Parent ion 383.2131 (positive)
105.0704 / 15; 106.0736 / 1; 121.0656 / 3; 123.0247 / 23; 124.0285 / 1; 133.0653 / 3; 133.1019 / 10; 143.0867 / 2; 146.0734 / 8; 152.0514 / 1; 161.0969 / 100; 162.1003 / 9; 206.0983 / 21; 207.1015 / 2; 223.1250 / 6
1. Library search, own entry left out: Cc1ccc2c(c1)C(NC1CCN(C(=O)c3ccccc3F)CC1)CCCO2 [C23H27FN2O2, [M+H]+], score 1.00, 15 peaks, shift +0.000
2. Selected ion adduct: [M+H]+
3. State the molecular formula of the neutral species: C23H27FN2O2
4. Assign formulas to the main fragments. 223.1250 C12H16FN2O+; 206.0983 C12H13FNO+; 123.0247 C7H4FO+; 105.0704 C8H9+
5. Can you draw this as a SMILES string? Cc1ccc2c(c1)OCCCC2NC1CCN(C(=O)c2ccccc2F)CC1
6. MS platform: Bruker timsTOF Pro 2
7. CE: 40 eV
8. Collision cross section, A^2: 189.7
